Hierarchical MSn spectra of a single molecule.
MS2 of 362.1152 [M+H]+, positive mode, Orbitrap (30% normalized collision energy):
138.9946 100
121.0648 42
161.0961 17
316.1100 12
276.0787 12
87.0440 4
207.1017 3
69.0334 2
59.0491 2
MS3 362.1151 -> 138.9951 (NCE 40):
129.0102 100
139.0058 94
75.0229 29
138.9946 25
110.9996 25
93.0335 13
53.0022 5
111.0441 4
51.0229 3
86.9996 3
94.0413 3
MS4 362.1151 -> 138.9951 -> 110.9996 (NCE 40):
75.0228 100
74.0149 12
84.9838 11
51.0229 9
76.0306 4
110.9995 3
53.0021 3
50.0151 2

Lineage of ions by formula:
C19H21ClNO4+ -(C12H17NO3)-> C7H4ClO+ -(CO)-> C6H4Cl+
1. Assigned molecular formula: C19H20ClNO4
2. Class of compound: Benzenoids > Benzene and substituted derivatives > Phenoxyacetic acid derivatives
3. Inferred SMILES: CC(C)(Oc1ccc(CCNC(=O)c2ccc(Cl)cc2)cc1)C(=O)O
4. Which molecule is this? bezafibrate
